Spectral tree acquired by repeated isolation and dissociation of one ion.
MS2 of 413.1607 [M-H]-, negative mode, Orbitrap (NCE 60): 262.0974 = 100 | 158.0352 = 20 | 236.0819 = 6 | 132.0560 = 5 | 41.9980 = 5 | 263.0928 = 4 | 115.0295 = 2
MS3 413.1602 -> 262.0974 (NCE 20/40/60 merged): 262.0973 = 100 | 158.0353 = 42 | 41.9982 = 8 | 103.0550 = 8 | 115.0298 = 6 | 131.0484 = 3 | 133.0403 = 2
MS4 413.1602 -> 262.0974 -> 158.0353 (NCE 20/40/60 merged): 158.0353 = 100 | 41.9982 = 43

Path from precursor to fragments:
C24H21N4O3- -(C8H9NO2)-> C16H12N3O- -(C8H8)-> C8H4N3O-
Question: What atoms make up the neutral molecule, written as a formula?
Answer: C24H22N4O3
Question: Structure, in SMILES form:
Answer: CC(NC(=O)OCc1ccccc1)c1ccc(C(=O)Nc2ccnc3[nH]ccc23)cc1
